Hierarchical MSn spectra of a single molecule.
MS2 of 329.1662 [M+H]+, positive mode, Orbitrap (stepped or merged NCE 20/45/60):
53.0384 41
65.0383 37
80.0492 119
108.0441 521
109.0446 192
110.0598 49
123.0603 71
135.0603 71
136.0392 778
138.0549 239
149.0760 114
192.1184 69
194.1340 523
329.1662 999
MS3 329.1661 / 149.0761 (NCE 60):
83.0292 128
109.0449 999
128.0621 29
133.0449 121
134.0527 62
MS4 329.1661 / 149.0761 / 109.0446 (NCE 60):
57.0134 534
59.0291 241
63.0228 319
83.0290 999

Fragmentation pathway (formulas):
C19H22FN2O2+, minus C9H12N2O2 gives C10H10F+, minus C3H4 gives C7H6F+
FORMULA: C19H21FN2O2
SMILES: Cc1cc(=O)[nH]cc1C(=O)N1CCCC(c2ccc(F)cc2)CC1
